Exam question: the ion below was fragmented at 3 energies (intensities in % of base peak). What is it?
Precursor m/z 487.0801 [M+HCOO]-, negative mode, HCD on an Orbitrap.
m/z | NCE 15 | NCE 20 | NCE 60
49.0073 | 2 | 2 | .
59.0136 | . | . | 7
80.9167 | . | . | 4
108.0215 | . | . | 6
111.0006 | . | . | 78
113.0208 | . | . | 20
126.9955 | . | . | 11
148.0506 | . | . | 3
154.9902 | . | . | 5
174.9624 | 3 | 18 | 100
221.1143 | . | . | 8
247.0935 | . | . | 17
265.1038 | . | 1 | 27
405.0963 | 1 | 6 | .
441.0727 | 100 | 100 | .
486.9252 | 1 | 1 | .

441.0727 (C21H20ClF2O4S-) is most intense at low collision energy but is overtaken by 174.9624 (C6H4ClO2S-) at high collision energy.
formula	C21H21ClF2O4S
class	Lipids and lipid-like molecules > Fatty Acyls > Fatty acids and conjugates
smiles	O=C(O)CCC1CCC(c2cc(F)ccc2F)(S(=O)(=O)c2ccc(Cl)cc2)CC1
